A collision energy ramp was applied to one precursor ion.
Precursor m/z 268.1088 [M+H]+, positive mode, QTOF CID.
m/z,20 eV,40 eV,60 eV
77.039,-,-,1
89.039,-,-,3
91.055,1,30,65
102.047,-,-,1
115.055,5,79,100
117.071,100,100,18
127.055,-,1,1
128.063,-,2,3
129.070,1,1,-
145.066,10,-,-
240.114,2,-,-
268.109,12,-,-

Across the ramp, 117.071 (C9H9+) is the base peak at the low end and 115.055 (C9H7+) at the high end.
1. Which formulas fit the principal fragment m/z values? 117.071 C9H9+; 115.055 C9H7+; 91.055 C7H7+
2. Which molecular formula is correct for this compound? C15H13N3O2
3. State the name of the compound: 3-[(1,2-oxazol-3-yl)methyl]-5-(1-phenylcyclopropyl)-1,2,4-oxadiazole
4. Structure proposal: c1ccc(C2(c3nc(Cc4ccon4)no3)CC2)cc1
